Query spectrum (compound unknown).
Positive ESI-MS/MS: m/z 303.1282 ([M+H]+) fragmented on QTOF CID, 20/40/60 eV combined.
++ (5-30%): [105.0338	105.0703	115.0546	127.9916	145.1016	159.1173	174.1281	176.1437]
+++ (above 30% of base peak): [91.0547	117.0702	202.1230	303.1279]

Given [M+H]+, one obtains M = 303.1282 - 1.0073 = 302.1209 Da.
My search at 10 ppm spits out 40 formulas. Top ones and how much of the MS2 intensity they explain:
C12H19FN4O2S -1.2 ppm, 100%
C15H18N4OS +2.6 ppm, 100%
C12H16F2N4O3 +6.2 ppm, 98%
The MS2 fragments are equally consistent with C15H18N4OS and with C12H19FN4O2S; C15H18N4OS is the formula (+2.6 ppm, RDBE 9).
Key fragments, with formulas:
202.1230 C13H16NO+, loss of C2H3N3S
159.1173 C12H15+, loss of C3H4N4OS
117.0702 C9H9+, loss of C6H10N4OS
115.0546 C9H7+, loss of C6H12N4OS
91.0547 C7H7+, loss of C8H12N4OS; benzyl/tropylium
Interpreted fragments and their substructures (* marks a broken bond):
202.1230 *C(=O)N1CC(C)(C)CC1c1ccccc1
159.1173 *CC(C)(C)CC(*)c1ccccc1
91.0547 *C(*)c1ccccc1
All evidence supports C15H18N4OS with the connectivity c1ccccc1C1CC(C)(C)CN1C(=O)Nc1cnns1.
